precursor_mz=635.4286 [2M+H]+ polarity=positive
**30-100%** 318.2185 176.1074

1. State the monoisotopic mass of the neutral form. 317.2103
2. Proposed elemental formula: C18H27N3O2
3. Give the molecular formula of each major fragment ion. 318.2185 C18H28N3O2+, 176.1074 C11H14NO+
4. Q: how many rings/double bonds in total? 7
5. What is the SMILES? CCN(CC)c1ccc(C(=O)N2CCN3CCOCC3C2)cc1
6. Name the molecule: N,N-diethyl-4-{octahydropyrazino[2,1-c][1,4]oxazine-8-carbonyl}aniline
7. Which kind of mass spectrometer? Bruker timsTOF Pro 2
8. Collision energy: 20 eV
9. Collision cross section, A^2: 252.2
